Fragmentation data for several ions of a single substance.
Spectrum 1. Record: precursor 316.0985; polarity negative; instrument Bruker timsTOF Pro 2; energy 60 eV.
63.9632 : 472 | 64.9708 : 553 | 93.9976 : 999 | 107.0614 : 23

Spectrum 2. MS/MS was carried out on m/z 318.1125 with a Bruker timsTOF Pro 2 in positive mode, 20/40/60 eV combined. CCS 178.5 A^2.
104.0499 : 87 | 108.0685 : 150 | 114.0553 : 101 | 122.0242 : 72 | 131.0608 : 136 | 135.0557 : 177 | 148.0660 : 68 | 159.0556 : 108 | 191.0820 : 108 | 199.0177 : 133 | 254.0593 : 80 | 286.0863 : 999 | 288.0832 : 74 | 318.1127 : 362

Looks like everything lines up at 317.1058 from 316.0985 as [M-H]-, 317.1052 from 318.1125 as [M+H]+ neutral.
From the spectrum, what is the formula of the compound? C12H19N3O5S. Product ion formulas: from the [M+H]+ precursor, 286.0863 C11H16N3O4S+; 199.0177 C7H7N2O3S+; 191.0820 C10H11N2O2+; 159.0556 C9H7N2O+; 131.0608 C8H7N2+. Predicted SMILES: CNS(=O)(=O)c1ccc(C(=O)NC(C)C(OC)OC)cn1.
